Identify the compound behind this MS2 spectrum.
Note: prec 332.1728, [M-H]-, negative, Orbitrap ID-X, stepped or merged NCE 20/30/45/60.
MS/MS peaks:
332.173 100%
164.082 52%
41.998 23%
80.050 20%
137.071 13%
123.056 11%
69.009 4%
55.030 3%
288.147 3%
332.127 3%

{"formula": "C16H23N5O3", "groups": "amide, lactam, pyrazole", "smiles": "CC1=NNC(=O)C1CCNC(=O)c1nn(C)c2c1CC(C)OC2C"}
